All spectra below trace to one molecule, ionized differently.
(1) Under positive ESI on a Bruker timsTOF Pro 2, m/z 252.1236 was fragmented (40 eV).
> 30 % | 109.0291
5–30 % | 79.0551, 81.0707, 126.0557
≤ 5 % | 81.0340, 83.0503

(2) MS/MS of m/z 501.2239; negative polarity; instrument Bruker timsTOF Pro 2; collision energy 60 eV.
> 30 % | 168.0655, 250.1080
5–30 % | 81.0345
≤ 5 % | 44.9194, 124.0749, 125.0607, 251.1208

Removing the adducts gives 251.1163 from 252.1236 as [M+H]+; 251.1156 from 501.2239 as [2M-H]-.
Determine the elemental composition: C13H17NO4. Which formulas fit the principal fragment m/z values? from the [2M-H]- precursor, 250.1080 C13H16NO4-; 168.0655 C8H10NO3-; 81.0345 C5H5O-. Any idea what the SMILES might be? Cc1ccoc1C(=O)NC1CCC(C(=O)O)CC1.
